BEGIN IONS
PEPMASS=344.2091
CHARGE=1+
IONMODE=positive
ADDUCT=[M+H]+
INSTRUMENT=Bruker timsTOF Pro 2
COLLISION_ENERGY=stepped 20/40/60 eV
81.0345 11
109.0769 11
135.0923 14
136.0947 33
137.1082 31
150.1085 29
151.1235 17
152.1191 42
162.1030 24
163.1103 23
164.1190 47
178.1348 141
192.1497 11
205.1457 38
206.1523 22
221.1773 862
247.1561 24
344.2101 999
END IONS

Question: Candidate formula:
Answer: C18H25N5O2
Question: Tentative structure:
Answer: Cc1cc(N2CCN(C(=O)NCc3ccoc3)CC2)nc(C(C)C)n1
